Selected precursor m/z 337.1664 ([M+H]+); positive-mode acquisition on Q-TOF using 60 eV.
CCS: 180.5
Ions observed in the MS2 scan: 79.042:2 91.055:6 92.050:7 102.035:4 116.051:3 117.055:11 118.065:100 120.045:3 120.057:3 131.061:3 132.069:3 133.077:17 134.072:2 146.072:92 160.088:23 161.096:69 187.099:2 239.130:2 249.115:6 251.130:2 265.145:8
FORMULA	C19H20N4O2
SMILES	Cc1cc(C(=O)N2CC(C)Oc3ccccc32)c2c(C)nn(C)c2n1
